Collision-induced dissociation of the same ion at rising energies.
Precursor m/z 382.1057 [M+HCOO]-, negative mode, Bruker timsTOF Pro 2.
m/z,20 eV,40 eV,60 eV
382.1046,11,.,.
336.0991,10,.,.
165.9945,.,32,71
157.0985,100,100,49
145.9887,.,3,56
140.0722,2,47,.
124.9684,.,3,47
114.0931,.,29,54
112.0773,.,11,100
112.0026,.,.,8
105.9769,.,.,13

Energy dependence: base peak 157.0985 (C7H13N2O2-) at low CE -> 112.0773 (C6H10NO-) at high CE.
Fragments: 165.9945 C5H3F3NS-, 157.0985 C7H13N2O2-, 140.0722 C7H10NO2-, 114.0931 C6H12NO-, 112.0773 C6H10NO-
Formula: C13H18F3N3O2S
Smiles: FC(F)(F)c1csc(CCNC(=O)NC2CCCCC2O)n1
Name: 1-(2-hydroxycyclohexyl)-3-{2-[4-(trifluoromethyl)-1,3-thiazol-2-yl]ethyl}urea
